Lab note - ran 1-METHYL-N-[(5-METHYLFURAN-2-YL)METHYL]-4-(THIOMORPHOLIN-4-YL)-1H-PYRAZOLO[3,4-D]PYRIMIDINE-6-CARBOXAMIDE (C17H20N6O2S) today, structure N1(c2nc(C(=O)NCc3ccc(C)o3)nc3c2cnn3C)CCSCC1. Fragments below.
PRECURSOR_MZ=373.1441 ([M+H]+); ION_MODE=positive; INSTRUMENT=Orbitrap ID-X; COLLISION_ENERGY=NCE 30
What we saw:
	95.049[999] = C6H7O+
	252.091[77]
	279.102[356] = C11H15N6OS+
